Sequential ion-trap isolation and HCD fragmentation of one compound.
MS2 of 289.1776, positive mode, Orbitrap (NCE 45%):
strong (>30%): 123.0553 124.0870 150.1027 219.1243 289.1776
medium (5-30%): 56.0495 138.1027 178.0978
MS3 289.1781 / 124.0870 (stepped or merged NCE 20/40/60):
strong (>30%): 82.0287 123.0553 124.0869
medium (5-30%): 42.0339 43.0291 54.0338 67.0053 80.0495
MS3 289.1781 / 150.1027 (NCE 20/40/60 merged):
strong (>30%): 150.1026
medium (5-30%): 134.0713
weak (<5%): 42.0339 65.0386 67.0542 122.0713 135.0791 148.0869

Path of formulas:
C14H21N6O+, minus C8H11N3O gives C6H10N3+
C14H21N6O+, minus C6H9N3O gives C8H12N3+
Adduct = [M+H]+
Formula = C14H20N6O
Smiles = COc1nc(C)cc(N2CCC(c3nncn3C)CC2)n1
